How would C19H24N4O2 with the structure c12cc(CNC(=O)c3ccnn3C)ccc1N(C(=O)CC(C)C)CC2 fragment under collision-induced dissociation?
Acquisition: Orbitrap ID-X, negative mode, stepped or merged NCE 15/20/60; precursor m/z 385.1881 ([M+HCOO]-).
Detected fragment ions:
Large: 339.182 [C19H23N4O2-] 44.998
Medium: 81.045 54.034 [C3H4N-] 61.988
Small: 41.998 [CNO-]
